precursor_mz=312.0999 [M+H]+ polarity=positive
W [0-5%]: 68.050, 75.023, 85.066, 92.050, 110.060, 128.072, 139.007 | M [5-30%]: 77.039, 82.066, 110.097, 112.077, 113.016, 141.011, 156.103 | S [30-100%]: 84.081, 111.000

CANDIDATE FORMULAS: C15H18ClNO4 (+0.6 ppm), C10H19Cl2N5O2 (+3.4 ppm), C9H13N9O2S (+4.3 ppm), C11H11F2N7O2 (-5.2 ppm), C10H14N7O3P (+9.8 ppm); 49 CHNOPSFCl formulas within 10 ppm
FORMULA: C15H18ClNO4
FRAGMENTS: 113.016 C6H6Cl+, 111.000 C6H4Cl+, 84.081 C5H10N+, 82.066 C5H8N+, 77.039 C6H5+
GROUPS: carboxylic acid, amide, benzene ring, pyrrolidine, aryl chloride
SMILES: CC1(C(=O)O)CCN(C(=O)CCOc2ccccc2Cl)C1
INSTRUMENT: Bruker timsTOF Pro 2
COLLISION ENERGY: 60 eV
CCS: 170.7
